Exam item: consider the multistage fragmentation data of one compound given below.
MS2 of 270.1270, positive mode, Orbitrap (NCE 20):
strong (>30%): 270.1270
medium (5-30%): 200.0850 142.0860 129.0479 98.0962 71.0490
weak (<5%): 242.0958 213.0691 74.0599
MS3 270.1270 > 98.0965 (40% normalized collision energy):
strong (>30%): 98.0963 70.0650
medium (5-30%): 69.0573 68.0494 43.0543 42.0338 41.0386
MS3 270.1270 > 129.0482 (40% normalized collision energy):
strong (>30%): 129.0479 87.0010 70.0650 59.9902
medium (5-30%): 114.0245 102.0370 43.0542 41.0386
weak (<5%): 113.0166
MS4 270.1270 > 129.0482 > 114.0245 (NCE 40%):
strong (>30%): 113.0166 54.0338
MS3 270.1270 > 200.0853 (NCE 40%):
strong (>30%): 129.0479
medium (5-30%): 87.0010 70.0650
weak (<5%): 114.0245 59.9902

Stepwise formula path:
C12H20N3O2S+ -(C6H8N2O2S)-> C6H12N+
C12H20N3O2S+ -(C7H11NO2)-> C5H9N2S+ -(CH3)-> C4H6N2S+
C12H20N3O2S+ -(C4H6O)-> C8H14N3OS+
{"adduct": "[M+H]+", "formula": "C12H19N3O2S", "smiles": "CCN(C(=O)c1nnc(C(C)C)s1)C1CCOC1"}
